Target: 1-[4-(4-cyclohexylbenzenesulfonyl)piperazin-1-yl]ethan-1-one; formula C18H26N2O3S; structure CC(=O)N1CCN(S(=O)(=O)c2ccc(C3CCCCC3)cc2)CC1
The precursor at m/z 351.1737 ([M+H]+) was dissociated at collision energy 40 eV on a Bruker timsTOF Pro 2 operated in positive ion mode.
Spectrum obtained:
**Large** 85.076 [C4H9N2+], 86.084 [C4H10N2+], 159.118 [C12H15+], 309.163 [C16H25N2O2S+]
**Medium** 91.055 [C7H7+], 105.071 [C8H9+], 117.071 [C9H9+], 131.086 [C10H11+], 187.124, 223.079 [C12H15O2S+], 311.162
**Small** 68.050 [C4H6N+], 81.070 [C6H9+]
Collision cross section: 191.5
